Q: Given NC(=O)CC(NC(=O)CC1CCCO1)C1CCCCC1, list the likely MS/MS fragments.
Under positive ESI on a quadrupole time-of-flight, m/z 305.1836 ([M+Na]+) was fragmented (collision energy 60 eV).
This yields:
strong (>30%): 107.049 109.028 72.044 77.039
medium (5-30%): 91.054
weak (<5%): 108.057 91.051 73.066 115.055 85.076 112.040 79.056
CCS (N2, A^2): 173.8
